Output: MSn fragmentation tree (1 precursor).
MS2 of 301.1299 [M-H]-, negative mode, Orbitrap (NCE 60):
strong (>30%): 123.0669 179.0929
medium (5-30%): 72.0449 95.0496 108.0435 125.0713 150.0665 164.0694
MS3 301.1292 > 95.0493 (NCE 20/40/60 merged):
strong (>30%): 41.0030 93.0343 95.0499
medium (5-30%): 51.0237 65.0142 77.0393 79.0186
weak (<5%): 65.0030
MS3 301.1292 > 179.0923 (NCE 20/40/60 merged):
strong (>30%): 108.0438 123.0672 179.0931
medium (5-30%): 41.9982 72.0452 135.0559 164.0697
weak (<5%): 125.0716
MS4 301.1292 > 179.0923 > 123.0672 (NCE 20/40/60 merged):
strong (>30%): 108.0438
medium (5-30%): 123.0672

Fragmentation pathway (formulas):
C15H17N4O3- -(C9H10N4O2)-> C6H7O-
Which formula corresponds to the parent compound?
C15H18N4O3
Deduced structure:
Cc1cc(C(=O)Nc2nn(C)c3c2CC(C)C(=O)N3)c(C)o1
